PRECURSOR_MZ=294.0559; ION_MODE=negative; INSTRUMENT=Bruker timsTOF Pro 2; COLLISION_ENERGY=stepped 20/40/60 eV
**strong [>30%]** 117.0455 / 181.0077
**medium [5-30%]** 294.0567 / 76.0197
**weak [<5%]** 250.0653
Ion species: [M-H]-. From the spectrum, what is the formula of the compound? C12H13N3O4S. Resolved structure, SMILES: Cc1ncc(S(=O)(=O)N2CCCC2C(=O)O)cc1C#N.
